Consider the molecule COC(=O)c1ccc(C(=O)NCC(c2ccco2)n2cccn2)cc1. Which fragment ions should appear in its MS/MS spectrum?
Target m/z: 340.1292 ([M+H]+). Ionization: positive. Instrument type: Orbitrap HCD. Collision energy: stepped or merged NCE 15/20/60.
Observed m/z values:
**Abundant (above 30% of base peak)** 163.0387, 272.0916
**Less abundant (5-30%)** 103.0174, 135.0436, 153.0541
**Low abundance (below 5%)** 111.0436
